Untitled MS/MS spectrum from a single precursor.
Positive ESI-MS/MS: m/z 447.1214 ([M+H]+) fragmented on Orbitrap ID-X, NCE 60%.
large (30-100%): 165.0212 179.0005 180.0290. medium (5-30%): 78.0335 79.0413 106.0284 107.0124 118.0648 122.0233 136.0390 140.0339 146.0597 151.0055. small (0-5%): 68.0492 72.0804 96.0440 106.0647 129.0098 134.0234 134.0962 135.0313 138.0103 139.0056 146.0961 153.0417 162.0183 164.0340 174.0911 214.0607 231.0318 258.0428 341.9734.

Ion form [M+H]+; neutral M computed as 447.1214 - 1.0073 = 446.1141.
Formula: C24H19ClN4O3, -1.0 ppm, RDBE 17 (one of 156 candidates at 5 ppm).
MS2 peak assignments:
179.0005 C8H4ClN2O+, loss of C16H16N2O2
151.0055 C7H4ClN2+, loss of C17H16N2O3
146.0597 C9H8NO+, loss of C15H12ClN3O2
136.0390 C7H6NO2+, loss of C17H14ClN3O
118.0648 C8H8N+, loss of C16H12ClN3O3
106.0284 C6H4NO+, loss of C18H16ClN3O2
79.0413 C5H5N+, loss of C19H15ClN3O3
Possible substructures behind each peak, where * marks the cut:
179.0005 *c1nc(-c2ccc(Cl)cc2)no1
136.0390 *C(=O)Cn1cccc(*)c1=O
106.0284 *Cn1cccc(*)c1=O
The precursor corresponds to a C24H19ClN4O3 species with structure O=C(Cn1cccc(-c2nc(-c3ccc(Cl)cc3)no2)c1=O)N1CCCc2ccccc21.
